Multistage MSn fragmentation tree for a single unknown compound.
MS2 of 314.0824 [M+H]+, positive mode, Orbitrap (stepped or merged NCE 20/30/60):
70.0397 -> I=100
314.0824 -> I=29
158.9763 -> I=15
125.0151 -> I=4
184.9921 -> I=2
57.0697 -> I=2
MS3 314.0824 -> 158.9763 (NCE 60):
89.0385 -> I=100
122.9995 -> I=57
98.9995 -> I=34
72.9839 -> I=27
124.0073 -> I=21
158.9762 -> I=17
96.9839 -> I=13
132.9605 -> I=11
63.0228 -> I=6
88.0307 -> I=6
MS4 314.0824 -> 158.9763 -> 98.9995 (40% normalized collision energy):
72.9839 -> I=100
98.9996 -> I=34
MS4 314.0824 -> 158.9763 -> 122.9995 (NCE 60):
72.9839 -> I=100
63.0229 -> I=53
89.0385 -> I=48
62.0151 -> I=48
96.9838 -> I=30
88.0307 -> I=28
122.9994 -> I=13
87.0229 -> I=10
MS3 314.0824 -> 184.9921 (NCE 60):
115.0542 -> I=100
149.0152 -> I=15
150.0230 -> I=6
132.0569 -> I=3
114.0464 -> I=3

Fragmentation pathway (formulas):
C14H18Cl2N3O+ -(C7H13N3O)-> C7H5Cl2+ -(C2HCl)-> C5H4Cl+
C14H18Cl2N3O+ -(C7H13N3O)-> C7H5Cl2+ -(ClH)-> C7H4Cl+
C14H18Cl2N3O+ -(C5H11N3O)-> C9H7Cl2+
Formula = C14H17Cl2N3O
Smiles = CCCCC(O)(Cn1cncn1)c1ccc(Cl)cc1Cl
Name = Hexaconazole
